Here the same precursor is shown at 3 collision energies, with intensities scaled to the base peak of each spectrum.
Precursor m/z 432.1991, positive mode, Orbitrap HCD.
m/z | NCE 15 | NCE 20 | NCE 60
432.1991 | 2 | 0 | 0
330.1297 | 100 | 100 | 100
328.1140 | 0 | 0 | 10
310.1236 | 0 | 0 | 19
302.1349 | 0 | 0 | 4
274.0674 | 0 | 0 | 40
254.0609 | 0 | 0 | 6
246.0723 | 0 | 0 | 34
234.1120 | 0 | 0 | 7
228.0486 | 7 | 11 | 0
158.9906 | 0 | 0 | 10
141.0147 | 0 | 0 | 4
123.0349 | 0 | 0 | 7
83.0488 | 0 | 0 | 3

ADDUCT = [M+H]+
FORMULA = C24H27F2NO4
SMILES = CC1=C(C(=O)OCC2CCCO2)C(c2ccc(F)c(F)c2)C2=C(CC(C)(C)CC2=O)N1
